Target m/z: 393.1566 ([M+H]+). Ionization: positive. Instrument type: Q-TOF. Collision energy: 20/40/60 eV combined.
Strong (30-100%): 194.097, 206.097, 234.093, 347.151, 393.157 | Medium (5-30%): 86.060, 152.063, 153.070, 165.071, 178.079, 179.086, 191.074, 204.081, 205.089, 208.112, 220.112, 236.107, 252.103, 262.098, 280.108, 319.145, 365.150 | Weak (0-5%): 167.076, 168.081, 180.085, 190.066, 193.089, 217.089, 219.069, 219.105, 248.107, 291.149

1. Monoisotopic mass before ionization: 392.1485
2. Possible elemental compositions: C15H25ClF4N2O3 (+0.9 ppm), C21H20N4O4 (+2.2 ppm), C15H29N4O2PS2 (+6.0 ppm); 139 CHNOPSFCl formulas within 10 ppm
3. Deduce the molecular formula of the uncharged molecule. C21H20N4O4
4. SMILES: Cc1c(C(=O)N2CCOCC2C(=O)O)nnn1-c1ccc(-c2ccccc2)cc1
